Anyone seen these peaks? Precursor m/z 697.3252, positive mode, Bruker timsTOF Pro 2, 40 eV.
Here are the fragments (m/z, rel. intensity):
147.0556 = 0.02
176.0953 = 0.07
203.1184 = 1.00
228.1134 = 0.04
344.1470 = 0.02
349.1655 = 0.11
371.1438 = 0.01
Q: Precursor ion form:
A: [2M+H]+
Q: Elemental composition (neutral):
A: C20H20N4O2
Q: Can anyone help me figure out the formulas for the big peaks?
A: 349.1655 C20H21N4O2+, 203.1184 C12H15N2O+
Q: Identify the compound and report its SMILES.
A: CC(=O)N1CCc2cc(NC(C)c3nnc(-c4ccccc4)o3)ccc21
